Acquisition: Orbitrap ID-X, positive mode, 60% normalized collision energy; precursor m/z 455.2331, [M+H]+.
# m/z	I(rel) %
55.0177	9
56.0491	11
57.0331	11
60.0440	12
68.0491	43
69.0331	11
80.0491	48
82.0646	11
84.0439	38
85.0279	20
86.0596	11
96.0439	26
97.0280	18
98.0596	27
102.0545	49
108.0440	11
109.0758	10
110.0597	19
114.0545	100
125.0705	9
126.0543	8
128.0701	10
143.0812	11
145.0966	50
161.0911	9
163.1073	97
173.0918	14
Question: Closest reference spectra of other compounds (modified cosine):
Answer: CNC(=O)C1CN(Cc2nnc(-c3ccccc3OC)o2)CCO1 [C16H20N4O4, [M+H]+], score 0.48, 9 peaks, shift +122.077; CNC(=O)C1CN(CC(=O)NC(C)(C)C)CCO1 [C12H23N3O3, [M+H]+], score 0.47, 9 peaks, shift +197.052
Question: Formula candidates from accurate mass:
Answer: C22H30N8OS (-1.1 ppm), C24H31ClN6O (+2.3 ppm), C17H34N4O10 (-3.7 ppm), C18H32F2N4O7 (+4.2 ppm), C14H34F3N6O5P (-4.9 ppm); 72 CHNOPSFCl formulas within 5 ppm
Question: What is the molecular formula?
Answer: C17H34N4O10
Question: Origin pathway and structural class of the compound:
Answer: Carbohydrates > Polyols > Amino cyclitols
Question: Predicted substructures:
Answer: alcohol; primary amine; glycoside
Question: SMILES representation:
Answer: NCC1OC(OC2C(N)CC(N)C(O)C2OC2OC(CO)C(O)C2O)C(N)C(O)C1O
Question: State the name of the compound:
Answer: ribostamycin
